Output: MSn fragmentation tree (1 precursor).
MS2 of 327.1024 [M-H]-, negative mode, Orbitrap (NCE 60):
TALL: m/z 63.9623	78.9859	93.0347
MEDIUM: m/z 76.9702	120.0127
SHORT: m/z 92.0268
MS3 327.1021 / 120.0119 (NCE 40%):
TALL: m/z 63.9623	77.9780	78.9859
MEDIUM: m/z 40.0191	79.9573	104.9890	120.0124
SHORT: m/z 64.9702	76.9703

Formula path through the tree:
C14H19N2O5S-, minus C11H13NO3 gives C3H6NO2S-
What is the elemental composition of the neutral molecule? C14H20N2O5S
Molecular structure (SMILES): CS(=O)(=O)N1CCN(CCOc2cccc(C(=O)O)c2)CC1
